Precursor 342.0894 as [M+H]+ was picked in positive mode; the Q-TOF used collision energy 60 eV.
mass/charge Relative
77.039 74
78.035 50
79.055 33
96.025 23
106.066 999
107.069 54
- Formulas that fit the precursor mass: C15H14F3N3OS (+3.4 ppm), C16H15F3NO2P (+8.4 ppm), C14H12N7O2P (+9.1 ppm); 92 CHNOPSFCl formulas within 10 ppm
- Assigned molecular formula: C15H14F3N3OS
- What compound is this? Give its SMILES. CN(CCc1ccncc1)C(=O)c1cccnc1SC(F)(F)F
